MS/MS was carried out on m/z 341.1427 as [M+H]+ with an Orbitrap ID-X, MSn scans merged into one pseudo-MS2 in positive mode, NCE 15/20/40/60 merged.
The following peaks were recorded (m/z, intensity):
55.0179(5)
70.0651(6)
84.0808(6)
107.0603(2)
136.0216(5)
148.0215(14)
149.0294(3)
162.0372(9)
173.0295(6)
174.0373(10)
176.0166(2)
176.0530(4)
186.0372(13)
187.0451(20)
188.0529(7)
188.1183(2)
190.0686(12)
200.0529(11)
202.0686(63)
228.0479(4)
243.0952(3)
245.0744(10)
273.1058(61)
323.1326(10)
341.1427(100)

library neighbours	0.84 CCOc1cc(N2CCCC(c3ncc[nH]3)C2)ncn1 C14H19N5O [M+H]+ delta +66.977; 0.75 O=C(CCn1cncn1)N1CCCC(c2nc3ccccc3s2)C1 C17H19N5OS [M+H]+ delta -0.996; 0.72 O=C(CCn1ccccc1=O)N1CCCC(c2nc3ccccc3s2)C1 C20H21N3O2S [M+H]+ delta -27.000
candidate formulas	C17H22ClFN2O2 (+0.1 ppm), C18H20N4OS (-1.1 ppm), C15H21FN4O2S (-4.4 ppm); 29 CHNOPSFCl formulas within 5 ppm
formula	C18H20N4OS
smiles	O=C(CCn1ccnc1)N1CCCC(c2nc3ccccc3s2)C1
